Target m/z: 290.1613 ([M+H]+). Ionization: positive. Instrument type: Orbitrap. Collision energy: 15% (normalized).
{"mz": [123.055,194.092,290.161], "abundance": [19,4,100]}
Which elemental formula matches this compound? C14H19N5O2. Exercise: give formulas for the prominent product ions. 194.092 C9H12N3O2+, 123.055 C6H7N2O+. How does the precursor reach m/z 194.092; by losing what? C5H8N2. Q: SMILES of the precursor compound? Cc1cc(C(=O)N2CCC(c3nc(C)no3)CC2)n(C)n1.
